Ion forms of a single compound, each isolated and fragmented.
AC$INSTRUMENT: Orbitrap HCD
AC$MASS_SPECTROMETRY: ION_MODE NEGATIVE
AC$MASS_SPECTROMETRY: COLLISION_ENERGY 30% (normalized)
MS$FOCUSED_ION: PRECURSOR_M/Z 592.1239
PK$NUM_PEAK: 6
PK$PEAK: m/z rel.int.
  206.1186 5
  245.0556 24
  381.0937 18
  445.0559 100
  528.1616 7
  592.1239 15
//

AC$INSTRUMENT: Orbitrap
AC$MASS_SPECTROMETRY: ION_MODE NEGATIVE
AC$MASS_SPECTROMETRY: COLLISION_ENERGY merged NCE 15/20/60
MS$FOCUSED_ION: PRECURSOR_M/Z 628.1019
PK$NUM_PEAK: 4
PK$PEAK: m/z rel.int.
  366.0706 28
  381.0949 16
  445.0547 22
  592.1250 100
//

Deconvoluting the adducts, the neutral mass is 593.1312 from 592.1239 as [M-H]-, 593.1325 from 628.1019 as [M+Cl]-.
- From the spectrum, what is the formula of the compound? C34H27NO5S2
- What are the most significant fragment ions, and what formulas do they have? from the [M+Cl]- precursor, 592.1250 C34H26NO5S2-, 381.0949 C25H17O2S-
- Inferred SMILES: COc1ccc(C(=O)c2ccccc2-c2ccc3c(c2)S(=O)(=O)Cc2cc(C(=O)NCc4ccc(C)cc4)sc2-3)cc1
